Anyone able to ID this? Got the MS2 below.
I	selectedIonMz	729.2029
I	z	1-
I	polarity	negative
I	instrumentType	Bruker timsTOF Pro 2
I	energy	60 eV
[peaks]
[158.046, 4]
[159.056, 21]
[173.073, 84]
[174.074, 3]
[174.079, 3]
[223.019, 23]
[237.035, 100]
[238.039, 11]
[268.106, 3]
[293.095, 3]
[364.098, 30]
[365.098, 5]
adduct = [2M-H]-
neutral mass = 365.1045
precursor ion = C32H37N6O10S2-
fragments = 173.073 C10H9N2O-; 159.056 C9H7N2O-
formula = C16H19N3O5S
rdbe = 9
groups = carboxylic acid; methoxy; sulfonamide; benzene ring; piperidine; pyrazole
smiles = COc1ccccc1-n1cc(S(=O)(=O)N2CCCCC2C(=O)O)cn1
name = 1-{[1-(2-methoxyphenyl)-1H-pyrazol-4-yl]sulfonyl}piperidine-2-carboxylic acid
